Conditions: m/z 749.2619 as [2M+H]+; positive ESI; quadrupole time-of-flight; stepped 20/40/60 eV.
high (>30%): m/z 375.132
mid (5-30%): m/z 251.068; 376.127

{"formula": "C22H18N2O4", "groups": "lactone; amide; benzene ring; pyridine", "smiles": "O=C(NCc1cccc(=O)[nH]1)c1ccc2c(c1)CC(c1ccccc1)OC2=O"}
